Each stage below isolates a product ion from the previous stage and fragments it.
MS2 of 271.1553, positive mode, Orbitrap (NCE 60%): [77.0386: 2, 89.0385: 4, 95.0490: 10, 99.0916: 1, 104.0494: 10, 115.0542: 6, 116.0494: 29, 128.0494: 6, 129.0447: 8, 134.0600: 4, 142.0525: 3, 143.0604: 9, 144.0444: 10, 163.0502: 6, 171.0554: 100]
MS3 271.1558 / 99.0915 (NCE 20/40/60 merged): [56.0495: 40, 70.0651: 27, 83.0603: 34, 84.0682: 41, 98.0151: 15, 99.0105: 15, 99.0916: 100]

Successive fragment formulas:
C15H19N4O+, minus C10H8N2O gives C5H11N2+
1. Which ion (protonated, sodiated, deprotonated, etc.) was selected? [M+H]+
2. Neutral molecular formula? C15H18N4O
3. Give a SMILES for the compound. CC1CN(C(=O)c2cnn(-c3ccccc3)c2)CCN1
